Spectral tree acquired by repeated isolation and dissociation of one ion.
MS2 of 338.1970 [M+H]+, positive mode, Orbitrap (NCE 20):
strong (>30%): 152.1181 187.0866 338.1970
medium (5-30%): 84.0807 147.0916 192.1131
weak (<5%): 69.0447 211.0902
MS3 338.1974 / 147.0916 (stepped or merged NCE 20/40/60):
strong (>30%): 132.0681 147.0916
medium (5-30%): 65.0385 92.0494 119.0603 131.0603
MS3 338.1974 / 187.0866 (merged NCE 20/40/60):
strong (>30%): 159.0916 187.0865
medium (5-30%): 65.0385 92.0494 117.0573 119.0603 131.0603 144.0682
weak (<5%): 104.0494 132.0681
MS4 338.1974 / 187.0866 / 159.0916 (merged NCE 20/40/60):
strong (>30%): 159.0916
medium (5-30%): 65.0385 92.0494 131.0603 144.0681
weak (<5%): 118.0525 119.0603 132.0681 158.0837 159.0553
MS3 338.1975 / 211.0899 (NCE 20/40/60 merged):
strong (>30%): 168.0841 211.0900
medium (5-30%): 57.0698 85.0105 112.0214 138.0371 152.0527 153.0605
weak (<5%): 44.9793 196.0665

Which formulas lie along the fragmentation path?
C19H24N5O+, minus C10H13N3O gives C9H11N2+
C19H24N5O+, minus C8H13N3 gives C11H11N2O+, minus CO gives C10H11N2+
From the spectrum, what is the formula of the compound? C19H23N5O
Which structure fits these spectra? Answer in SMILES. CCc1nc2ccccc2n1CC(=O)N1CCCCC1c1ncc[nH]1
